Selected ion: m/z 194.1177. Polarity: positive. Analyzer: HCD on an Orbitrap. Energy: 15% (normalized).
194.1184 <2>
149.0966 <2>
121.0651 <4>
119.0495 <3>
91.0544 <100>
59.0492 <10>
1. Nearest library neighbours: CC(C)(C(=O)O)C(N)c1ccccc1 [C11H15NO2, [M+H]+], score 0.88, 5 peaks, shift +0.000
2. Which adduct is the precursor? [M+H]+
3. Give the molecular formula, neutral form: C11H15NO2
4. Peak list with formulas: 91.0544 C7H7+
5. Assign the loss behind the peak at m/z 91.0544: C4H9NO2
6. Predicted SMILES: CC(C)C(N)(C(=O)O)c1ccccc1
